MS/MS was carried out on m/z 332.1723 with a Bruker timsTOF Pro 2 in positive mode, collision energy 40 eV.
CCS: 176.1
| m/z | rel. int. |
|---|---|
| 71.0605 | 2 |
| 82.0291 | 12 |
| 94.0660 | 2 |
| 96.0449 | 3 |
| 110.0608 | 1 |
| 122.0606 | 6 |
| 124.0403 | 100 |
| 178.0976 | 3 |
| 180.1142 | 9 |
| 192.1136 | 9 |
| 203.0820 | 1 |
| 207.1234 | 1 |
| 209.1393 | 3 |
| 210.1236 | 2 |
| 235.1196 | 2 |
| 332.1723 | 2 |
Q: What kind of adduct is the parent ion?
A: [M+H]+
Q: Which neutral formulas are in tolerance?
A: C13H22FN5O4 (-1.7 ppm), C16H21N5O3 (+1.8 ppm), C10H22N9O2P (+4.9 ppm), C8H26ClN9OS (-5.8 ppm); 36 CHNOPSFCl formulas within 10 ppm
Q: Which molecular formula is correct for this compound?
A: C16H21N5O3
Q: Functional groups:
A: amide, pyrrolidine, pyrimidine
Q: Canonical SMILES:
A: o1c(C)nc(C(=O)N2CCC(c3cc(O)nc(N(C)C)n3)C2)c1C
